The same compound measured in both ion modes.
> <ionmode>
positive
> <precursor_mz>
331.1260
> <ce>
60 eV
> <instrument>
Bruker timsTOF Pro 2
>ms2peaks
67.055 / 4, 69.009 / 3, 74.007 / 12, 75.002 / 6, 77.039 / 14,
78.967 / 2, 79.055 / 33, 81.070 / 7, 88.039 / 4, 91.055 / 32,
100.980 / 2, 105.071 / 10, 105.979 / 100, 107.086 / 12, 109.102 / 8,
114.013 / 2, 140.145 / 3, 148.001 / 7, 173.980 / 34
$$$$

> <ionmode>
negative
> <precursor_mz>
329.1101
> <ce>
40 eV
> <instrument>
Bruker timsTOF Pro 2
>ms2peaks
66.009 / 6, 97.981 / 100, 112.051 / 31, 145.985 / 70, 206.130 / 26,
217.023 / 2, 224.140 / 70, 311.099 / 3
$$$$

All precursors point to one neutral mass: 330.1187 from 331.1260 as [M+H]+; 330.1174 from 329.1101 as [M-H]-.
{"formula": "C13H22N4O2S2", "fragments": "from the [M-H]- precursor, 311.099 C13H19N4OS2-, 145.985 C3H4N3S2-, 97.981 C2N3S-", "smiles": "CSc1nsc(NC(=O)N(C)CC2(O)CCCCCC2)n1"}
